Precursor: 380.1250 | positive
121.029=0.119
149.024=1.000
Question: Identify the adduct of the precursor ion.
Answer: [M+H]+
Question: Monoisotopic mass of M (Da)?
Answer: 379.1168
Question: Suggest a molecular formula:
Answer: C20H17N3O5
Question: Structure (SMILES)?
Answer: O=C(c1ccc2c(c1)OCO2)N1CCOCC1c1nc(-c2ccccc2)no1
Question: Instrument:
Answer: Bruker timsTOF Pro 2
Question: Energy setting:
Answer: 40 eV
Question: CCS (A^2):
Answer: 189.7
